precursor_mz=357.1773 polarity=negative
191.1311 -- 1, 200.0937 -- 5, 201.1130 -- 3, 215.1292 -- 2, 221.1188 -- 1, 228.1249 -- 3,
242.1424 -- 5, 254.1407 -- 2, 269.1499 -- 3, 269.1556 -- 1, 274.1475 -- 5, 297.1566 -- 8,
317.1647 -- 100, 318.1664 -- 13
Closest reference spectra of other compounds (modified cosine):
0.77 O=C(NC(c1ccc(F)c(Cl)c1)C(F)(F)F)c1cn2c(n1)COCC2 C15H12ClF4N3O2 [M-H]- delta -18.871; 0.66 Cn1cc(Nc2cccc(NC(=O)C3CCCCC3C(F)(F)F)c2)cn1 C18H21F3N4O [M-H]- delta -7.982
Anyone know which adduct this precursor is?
[M-H]-
Which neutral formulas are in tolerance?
C10H27ClN8O4 (+0.6 ppm), C14H21F3N8 (+1.3 ppm), C16H33ClFO3P (+1.6 ppm), C13H31N2O7P (-6.5 ppm), C21H27FN2S (-9.3 ppm); 55 CHNOPSFCl formulas within 10 ppm
Identify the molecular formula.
C14H21F3N8
Total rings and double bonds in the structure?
7
Any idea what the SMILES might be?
CC(C)c1nc(C2CCCCN2Cc2nnnn2CC(F)(F)F)n[nH]1
Which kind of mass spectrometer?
Bruker timsTOF Pro 2
Energy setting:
20 eV
Collision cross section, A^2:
176.7
